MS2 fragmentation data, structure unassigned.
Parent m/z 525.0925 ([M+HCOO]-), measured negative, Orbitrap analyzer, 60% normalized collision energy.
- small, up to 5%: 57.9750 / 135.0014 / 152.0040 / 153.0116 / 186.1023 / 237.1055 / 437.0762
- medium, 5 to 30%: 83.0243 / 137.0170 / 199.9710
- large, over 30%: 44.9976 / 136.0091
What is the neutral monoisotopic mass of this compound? 480.0960. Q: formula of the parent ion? C21H25N4O6S3-. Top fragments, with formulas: 137.0170 C6H5N2S-; 136.0091 C6H4N2S-; 83.0243 C3H3N2O-. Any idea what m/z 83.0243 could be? C3H3N2O-. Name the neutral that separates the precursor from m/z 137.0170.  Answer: C15H20N2O6S2. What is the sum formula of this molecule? C20H24N4O4S3. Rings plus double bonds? 11. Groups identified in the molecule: amide; sulfonamide; piperidine; thiophene. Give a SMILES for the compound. Cc1nc(-c2cc(S(=O)(=O)N3CCC(C(=O)NCCc4cccs4)CC3)c(C)s2)no1.
